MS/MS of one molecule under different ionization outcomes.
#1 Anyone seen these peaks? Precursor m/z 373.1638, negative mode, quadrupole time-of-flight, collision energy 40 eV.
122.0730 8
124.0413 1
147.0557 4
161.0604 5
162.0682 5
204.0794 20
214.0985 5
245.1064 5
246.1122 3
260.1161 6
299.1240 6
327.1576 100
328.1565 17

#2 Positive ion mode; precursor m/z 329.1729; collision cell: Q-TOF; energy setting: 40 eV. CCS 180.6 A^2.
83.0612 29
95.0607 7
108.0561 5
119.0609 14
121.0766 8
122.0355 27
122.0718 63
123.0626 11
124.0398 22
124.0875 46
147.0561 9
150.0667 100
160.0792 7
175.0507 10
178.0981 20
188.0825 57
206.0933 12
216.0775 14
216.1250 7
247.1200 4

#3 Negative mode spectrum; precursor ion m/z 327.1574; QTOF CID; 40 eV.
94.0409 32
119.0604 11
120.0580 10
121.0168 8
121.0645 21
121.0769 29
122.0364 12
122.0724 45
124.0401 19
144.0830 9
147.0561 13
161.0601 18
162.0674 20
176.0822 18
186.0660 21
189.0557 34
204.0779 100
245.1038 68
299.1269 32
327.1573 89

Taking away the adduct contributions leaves 328.1656 from 373.1638 as [M+HCOO]-, 328.1656 from 329.1729 as [M+H]+, 328.1647 from 327.1574 as [M-H]-.
Which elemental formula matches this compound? C16H20N6O2
Can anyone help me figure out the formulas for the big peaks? from the [M+HCOO]- precursor, 327.1576 C16H19N6O2-, 299.1240 C14H15N6O2-, 260.1161 C12H14N5O2-, 204.0794 C10H10N3O2-, 122.0730 C6H8N3-
What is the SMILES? CN1C(=O)CC(C(=O)N2CCCc3n[nH]cc32)C1c1nccn1C
